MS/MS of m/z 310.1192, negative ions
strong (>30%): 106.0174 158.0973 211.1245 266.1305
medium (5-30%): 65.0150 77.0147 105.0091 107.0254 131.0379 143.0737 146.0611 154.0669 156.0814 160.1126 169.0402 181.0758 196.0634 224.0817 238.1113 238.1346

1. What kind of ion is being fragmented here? [M-H]-
2. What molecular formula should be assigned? C17H17N3O3
3. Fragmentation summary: 266.1305 C16H16N3O-; 158.0973 C11H12N-; 106.0174 C5H2N2O-
4. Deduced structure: CC1CCCN(C(=O)c2cnc(C(=O)O)cn2)c2ccccc21
5. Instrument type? Bruker timsTOF Pro 2
6. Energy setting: 40 eV
7. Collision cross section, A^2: 181.6
